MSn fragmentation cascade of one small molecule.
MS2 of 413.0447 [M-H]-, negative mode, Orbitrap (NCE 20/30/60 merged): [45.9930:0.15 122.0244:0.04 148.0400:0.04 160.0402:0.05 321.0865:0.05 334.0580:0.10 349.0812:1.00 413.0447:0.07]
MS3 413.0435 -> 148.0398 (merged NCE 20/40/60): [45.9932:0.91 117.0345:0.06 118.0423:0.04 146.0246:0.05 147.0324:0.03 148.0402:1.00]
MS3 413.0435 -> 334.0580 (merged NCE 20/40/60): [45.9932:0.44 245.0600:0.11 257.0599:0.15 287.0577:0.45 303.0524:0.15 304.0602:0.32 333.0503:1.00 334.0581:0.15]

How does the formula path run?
C19H13N2O7S- -(C11H7NO5S)-> C8H6NO2-
C19H13N2O7S- -(CH3O2S)-> C18H10N2O5-
Formula: C19H14N2O7S
Smiles: O=C1C(=Cc2ccc([N+](=O)[O-])cc2)CS(=O)(=O)CC1=Cc1ccc([N+](=O)[O-])cc1
